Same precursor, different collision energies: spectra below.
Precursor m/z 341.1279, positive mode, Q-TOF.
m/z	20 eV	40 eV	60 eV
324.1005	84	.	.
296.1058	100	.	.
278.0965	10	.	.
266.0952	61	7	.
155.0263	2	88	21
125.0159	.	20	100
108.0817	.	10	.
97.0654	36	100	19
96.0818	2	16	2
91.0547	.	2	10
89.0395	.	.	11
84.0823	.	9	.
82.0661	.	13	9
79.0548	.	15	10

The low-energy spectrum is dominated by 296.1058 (C15H19ClNO3+), the high-energy spectrum by 125.0159 (C7H6Cl+).
How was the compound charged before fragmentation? [M+H]+. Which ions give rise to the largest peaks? 324.1005 C16H19ClNO4+, 296.1058 C15H19ClNO3+, 266.0952 C14H17ClNO2+, 155.0263 C8H8ClO+, 125.0159 C7H6Cl+, 97.0654 C6H9O+, 96.0818 C6H10N+, 91.0547 C7H7+. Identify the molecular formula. C16H21ClN2O4. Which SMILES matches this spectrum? Cc1cc(Cl)ccc1OCC(=O)NCC1(C(N)=O)CCOCC1. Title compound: 4-{[2-(4-chloro-2-methylphenoxy)acetamido]methyl}oxane-4-carboxamide.
